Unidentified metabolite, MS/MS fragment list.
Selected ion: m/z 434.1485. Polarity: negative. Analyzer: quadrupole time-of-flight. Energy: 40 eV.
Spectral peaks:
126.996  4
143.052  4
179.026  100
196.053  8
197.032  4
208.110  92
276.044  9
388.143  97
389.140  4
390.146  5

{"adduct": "[M+HCOO]-", "neutral_mass": "389.1506", "neutral_losses": "CH2O2 (formic acid from the adduct) to 388.143", "formula": "C20H24ClN3O3", "rdbe": "10", "smiles": "O=C(CCc1nc(C2CCCC2)no1)NC1CCCOc2cc(Cl)ccc21"}
